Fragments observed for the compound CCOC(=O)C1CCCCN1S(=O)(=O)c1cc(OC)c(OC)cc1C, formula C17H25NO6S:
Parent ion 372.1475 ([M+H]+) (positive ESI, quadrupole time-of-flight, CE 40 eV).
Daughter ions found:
215.038;37 | 167.071;248 | 164.038;59 | 151.076;999 | 139.076;21 | 136.052;217 | 121.029;38 | 108.057;41 | 107.050;21 | 91.055;26
Ion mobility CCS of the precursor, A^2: 181.5
